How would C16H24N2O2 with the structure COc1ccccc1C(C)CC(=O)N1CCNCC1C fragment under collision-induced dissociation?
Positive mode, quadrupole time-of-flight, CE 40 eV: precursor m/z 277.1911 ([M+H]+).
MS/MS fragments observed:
# above 30% of base peak
135.081 / 105.070
# 5-30%
101.108 / 103.055 / 79.055
# below 5%
84.081 / 120.058 / 77.039 / 121.065
Ion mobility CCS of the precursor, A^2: 165.8
